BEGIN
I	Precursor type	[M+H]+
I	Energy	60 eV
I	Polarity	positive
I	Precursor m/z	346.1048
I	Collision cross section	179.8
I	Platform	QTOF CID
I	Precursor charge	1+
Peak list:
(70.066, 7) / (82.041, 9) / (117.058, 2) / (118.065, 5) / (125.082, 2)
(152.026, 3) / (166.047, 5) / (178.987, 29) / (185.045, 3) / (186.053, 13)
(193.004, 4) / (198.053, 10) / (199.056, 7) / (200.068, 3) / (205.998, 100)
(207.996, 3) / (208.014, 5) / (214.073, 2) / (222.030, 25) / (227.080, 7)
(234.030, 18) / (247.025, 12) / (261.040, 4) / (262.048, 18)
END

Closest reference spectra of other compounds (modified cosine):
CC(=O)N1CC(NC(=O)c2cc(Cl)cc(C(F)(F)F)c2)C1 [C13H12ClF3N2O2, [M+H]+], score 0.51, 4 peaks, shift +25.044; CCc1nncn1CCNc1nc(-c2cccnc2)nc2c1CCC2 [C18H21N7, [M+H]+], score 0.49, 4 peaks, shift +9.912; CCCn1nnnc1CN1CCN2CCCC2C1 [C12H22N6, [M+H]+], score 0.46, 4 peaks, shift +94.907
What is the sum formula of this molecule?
C14H15ClF3N5
Precursor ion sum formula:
C14H16ClF3N5+
Major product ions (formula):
262.048 C11H10ClF3N2+, 247.025 C10H7ClF3N2+, 234.030 C10H8ClF3N+, 222.030 C9H8ClF3N+, 205.998 C8H4ClF3N+, 198.053 C10H7F3N+, 186.053 C9H7F3N+, 178.987 C7H3ClF3+
What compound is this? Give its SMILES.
FC(F)(F)c1ccc(N2CCN(Cc3nc[nH]n3)CC2)c(Cl)c1
